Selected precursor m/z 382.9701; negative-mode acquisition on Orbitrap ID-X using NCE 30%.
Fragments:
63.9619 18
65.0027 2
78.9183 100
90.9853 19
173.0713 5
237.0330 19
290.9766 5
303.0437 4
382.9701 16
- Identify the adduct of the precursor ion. [M-H]-
- Which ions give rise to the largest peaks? 303.0437 C14H11N2O4S-, 290.9766 C12H8BrN2O2-, 237.0330 C10H9N2O3S-, 173.0713 C10H9N2O-, 90.9853 C2H3O2S-, 78.9183 Br-, 63.9619 O2S-
- Write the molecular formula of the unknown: C14H13BrN2O4S
- Double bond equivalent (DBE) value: 9
- Functional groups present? amide; aniline nitrogen; sulfonamide; benzene ring; furan; aryl bromide
- Suggested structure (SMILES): O=C(Nc1cccc(N2CCCS2(=O)=O)c1)c1ccc(Br)o1
